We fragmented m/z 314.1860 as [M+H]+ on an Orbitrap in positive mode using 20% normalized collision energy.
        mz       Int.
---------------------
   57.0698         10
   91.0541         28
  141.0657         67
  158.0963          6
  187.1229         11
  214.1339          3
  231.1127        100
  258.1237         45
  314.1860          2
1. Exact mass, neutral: 313.1790
2. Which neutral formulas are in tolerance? C8H21F2N9O2 (+0.3 ppm), C18H23N3O2 (-1.0 ppm), C11H23N9S (-3.2 ppm), C13H23F4N3O (+3.2 ppm); 13 CHNOPSFCl formulas within 5 ppm
3. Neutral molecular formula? C18H23N3O2
4. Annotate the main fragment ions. 258.1237 C14H16N3O2+; 231.1127 C13H15N2O2+; 187.1229 C12H15N2+; 91.0541 C7H7+; 57.0698 C4H9+
5. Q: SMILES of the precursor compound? CC(C)(C)OC(=O)N1CC2CC1C(C#N)N2Cc1ccccc1
